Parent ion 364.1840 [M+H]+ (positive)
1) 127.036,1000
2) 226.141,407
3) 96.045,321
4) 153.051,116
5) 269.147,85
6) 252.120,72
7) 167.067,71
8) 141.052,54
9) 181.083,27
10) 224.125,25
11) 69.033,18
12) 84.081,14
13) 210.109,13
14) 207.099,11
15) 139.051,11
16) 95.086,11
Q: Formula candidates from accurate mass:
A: C17H28F2NO3P (-2.1 ppm), C19H23F2N3O2 (+2.5 ppm), C14H26FN5O3S (+7.4 ppm); 56 CHNOPSFCl formulas within 10 ppm
Q: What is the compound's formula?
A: C19H23F2N3O2
Q: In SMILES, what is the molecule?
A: Cc1ocnc1CNC(=O)N1CCC(CCc2ccc(F)cc2F)CC1
Q: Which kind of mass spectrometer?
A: Bruker timsTOF Pro 2
Q: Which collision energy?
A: 40 eV
Q: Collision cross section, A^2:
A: 192.1
